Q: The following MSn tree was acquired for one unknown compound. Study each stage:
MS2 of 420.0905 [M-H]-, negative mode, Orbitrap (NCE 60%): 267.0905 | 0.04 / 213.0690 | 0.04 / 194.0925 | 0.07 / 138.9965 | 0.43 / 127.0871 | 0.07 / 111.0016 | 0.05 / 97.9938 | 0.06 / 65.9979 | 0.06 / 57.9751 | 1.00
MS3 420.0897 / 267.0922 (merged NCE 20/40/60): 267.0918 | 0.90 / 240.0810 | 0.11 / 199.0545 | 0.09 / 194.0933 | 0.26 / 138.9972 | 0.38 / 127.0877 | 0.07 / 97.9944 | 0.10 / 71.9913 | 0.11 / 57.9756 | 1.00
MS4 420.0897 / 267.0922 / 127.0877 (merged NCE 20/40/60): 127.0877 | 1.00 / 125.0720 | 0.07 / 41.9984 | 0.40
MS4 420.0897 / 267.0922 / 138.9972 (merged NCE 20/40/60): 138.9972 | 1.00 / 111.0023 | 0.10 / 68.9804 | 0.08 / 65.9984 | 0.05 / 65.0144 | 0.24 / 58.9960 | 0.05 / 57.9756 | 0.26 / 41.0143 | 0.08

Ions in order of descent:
C18H19ClN5O3S-, minus C7H4ClNO gives C11H15N4O2S-, minus C5H4N2OS gives C6H11N2O-
C18H19ClN5O3S-, minus C7H4ClNO gives C11H15N4O2S-, minus C6H12N2O gives C5H3N2OS-
Question: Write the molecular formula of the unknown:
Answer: C18H20ClN5O3S
Question: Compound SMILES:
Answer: c1cc(NC(=O)Nc2nc(CC(=O)N3CCC(C(N)=O)CC3)cs2)ccc1Cl
Question: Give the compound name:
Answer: 1-[2-(2-{[(4-CHLOROPHENYL)CARBAMOYL]AMINO}-1,3-THIAZOL-4-YL)ACETYL]PIPERIDINE-4-CARBOXAMIDE
